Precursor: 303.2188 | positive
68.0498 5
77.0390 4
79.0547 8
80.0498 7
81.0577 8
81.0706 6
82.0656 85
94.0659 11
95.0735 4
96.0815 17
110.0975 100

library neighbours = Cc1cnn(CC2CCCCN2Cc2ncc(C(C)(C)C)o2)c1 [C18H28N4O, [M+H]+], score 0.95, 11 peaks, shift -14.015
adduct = [M+H]+
neutral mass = 302.2107
candidate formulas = C15H31N2O2P (-2.6 ppm), C17H26N4O (+2.9 ppm), C16H30O5 (+7.3 ppm), C14H30N4OS (-8.3 ppm); 9 CHNOPSFCl formulas within 10 ppm
formula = C17H26N4O
precursor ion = C17H27N4O+
rdbe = 7
smiles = C1CCCN(Cc2ncc(C(C)(C)C)o2)C1Cn1cccn1
instrument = Bruker timsTOF Pro 2
collision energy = 60 eV
ccs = 175.8
